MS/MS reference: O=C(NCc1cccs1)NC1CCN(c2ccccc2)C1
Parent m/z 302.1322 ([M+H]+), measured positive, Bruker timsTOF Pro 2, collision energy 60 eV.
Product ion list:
major (over 30%): m/z 77.040 [C6H5+]	97.011 [C5H5S+]	104.051 [C7H6N+]	146.097 [C10H12N+]
moderate (5 to 30%): m/z 91.055 [C7H7+]	106.066 [C7H8N+]	117.063	118.066 [C8H8N+]	130.066 [C9H8N+]	144.081 [C10H10N+]
minor (up to 5%): m/z 131.073 [C9H9N+]	143.074 [C10H9N+]
